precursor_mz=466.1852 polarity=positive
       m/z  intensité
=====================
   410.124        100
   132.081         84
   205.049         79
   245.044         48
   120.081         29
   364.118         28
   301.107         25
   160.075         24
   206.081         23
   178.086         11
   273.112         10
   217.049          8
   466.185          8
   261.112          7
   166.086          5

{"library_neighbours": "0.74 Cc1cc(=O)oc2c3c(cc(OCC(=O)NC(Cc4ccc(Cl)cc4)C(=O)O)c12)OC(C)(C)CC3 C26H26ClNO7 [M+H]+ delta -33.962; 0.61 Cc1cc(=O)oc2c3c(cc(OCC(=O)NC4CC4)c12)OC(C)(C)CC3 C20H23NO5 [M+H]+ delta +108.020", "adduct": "[M+H]+", "candidate_formulas": "C18H31N3O9S (-0.4 ppm), C27H26ClF2N3 (-0.9 ppm), C26H27NO7 (-1.8 ppm), C15H28F5N7S2 (+2.5 ppm), C15H33Cl2N5O7 (+4.8 ppm); 112 CHNOPSFCl formulas within 5 ppm", "formula": "C26H27NO7", "diagnostic_ions": "120.081 = phenylalanine immonium", "class": "Carboxylic acids and derivatives", "smiles": "Cc1cc(=O)oc2c3c(cc(OCC(=O)NC(Cc4ccccc4)C(=O)O)c12)OC(C)(C)CC3", "instrument": "Orbitrap ID-X", "collision_energy": "NCE 30"}
